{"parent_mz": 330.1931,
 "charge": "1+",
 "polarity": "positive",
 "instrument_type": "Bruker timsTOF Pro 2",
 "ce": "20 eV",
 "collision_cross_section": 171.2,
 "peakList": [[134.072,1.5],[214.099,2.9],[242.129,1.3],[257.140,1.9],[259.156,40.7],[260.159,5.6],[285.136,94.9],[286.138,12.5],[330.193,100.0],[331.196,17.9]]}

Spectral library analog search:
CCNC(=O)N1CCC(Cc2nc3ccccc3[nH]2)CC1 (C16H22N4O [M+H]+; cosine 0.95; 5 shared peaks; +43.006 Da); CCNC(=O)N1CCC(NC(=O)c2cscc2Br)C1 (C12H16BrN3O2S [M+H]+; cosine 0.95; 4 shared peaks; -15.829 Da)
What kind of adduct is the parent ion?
[M+H]+
So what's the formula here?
C17H23N5O2
Determine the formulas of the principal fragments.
285.136 C15H17N4O2+; 259.156 C14H19N4O+
Functional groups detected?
urea; pyridine; piperidine
Structural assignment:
C1CC(Cc2nc(-c3cccc(C)n3)no2)CCN1C(=O)NCC
Which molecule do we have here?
N-ethyl-4-{[3-(6-methylpyridin-2-yl)-1,2,4-oxadiazol-5-yl]methyl}piperidine-1-carboxamide
